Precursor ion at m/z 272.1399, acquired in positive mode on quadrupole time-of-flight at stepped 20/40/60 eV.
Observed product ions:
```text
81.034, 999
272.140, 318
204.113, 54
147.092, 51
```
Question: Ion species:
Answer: [M+H]+
Question: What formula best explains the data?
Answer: C15H17N3O2
Question: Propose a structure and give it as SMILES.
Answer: O=C1C(NCc2ccco2)CCCN1c1cccnc1
Question: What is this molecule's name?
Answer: 3-{[(furan-2-yl)methyl]amino}-1-(pyridin-3-yl)piperidin-2-one
